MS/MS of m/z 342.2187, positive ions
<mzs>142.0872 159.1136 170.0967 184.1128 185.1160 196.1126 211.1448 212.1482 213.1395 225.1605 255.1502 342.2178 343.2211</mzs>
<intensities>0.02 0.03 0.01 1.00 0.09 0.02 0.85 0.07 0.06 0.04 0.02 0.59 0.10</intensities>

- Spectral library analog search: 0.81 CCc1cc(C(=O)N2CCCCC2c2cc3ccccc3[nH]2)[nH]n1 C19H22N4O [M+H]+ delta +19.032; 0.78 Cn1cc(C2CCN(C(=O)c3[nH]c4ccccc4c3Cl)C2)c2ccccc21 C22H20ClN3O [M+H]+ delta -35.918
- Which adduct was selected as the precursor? [M+H]+
- Possible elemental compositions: C17H28FN3O3 (-0.1 ppm), C18H32NO3P (-1.6 ppm), C20H27N3O2 (+3.2 ppm), C12H31N5O4S (+5.1 ppm), C15H28ClN7 (+5.7 ppm); 27 CHNOPSFCl formulas within 10 ppm
- What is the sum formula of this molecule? C20H27N3O2
- Peak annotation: 225.1605 C12H21N2O2+; 213.1395 C14H17N2+; 211.1448 C11H19N2O2+; 184.1128 C13H14N+
- Moieties: amide, tertiary amine, benzene ring, indole, piperidine, morpholine
- Which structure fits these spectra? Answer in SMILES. O=C(CCN1CCCCC1c1cc2ccccc2[nH]1)N1CCOCC1
- Instrument: Bruker timsTOF Pro 2
- Which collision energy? 20 eV
- Collision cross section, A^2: 180.4
